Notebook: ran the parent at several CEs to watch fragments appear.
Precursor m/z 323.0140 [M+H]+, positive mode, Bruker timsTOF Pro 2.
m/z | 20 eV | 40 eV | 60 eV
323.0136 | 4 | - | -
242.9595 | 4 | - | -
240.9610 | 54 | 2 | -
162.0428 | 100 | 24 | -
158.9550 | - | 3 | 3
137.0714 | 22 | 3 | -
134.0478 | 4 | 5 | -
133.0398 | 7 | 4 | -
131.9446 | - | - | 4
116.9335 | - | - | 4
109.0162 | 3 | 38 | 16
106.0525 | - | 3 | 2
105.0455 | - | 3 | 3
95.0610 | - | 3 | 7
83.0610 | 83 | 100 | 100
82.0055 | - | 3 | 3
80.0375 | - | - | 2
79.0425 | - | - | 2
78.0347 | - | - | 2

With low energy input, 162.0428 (C8H6N2O2+) is the prominent product ion; with high energy input, 83.0610 (C4H7N2+) is.
{"fragments": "240.9610 C8H6BrN2O2+; 162.0428 C8H6N2O2+; 137.0714 C7H9N2O+; 83.0610 C4H7N2+", "formula": "C12H11BrN4O2", "smiles": "Cc1cnn(CCc2nc(-c3ccc(Br)o3)no2)c1"}
